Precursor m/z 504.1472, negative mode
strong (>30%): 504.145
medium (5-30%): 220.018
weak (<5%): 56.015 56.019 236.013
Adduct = [M-H]-
Candidate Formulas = C21H24FN7O5S (+0.2 ppm), C26H26F3NO4S (+2.0 ppm), C15H32ClF3N3O8P (-4.5 ppm); 190 CHNOPSFCl formulas within 5 ppm
Formula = C21H24FN7O5S
Class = Benzenoids > Benzene and substituted derivatives > Benzenesulfonyl compounds
Smiles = CC(C)c1noc(C2CCN(c3ncnc(Nc4ccc(S(C)(=O)=O)cc4F)c3[N+](=O)[O-])CC2)n1
Instrument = Orbitrap ID-X
Collision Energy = NCE 20%
